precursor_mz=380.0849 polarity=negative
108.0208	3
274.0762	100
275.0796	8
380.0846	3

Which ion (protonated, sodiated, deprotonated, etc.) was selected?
[M-H]-
What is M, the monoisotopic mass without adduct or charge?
381.0914
Empirical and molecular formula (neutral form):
C17H20ClN3O3S
What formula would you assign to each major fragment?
274.0762 C14H13ClN3O-
Q: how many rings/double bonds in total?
9
Notes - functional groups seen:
amide; sulfone; benzene ring; pyrazole; aryl chloride
Q: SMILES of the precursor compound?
CS(=O)(=O)CCn1ccc(NC(=O)C2(c3cccc(Cl)c3)CCC2)n1
Which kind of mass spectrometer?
Bruker timsTOF Pro 2
CE:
20 eV
Collision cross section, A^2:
193.5
